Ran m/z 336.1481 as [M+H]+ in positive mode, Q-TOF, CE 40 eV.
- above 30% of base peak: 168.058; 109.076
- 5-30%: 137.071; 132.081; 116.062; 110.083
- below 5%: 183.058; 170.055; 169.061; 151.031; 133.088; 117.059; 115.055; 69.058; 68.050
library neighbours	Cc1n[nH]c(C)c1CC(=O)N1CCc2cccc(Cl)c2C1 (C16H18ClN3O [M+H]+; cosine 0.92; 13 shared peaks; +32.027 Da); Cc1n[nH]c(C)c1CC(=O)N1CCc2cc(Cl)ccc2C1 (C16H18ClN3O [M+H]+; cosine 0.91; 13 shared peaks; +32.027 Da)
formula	C17H22ClN3O2
fragments	168.058 C9H11ClN+, 151.031 C9H8Cl+, 137.071 C7H9N2O+, 132.081 C9H10N+, 116.062 C9H8+, 115.055 C9H7+, 109.076 C6H9N2+
smiles	COC(c1ccccc1Cl)C(C)NC(=O)Cc1c(C)n[nH]c1C
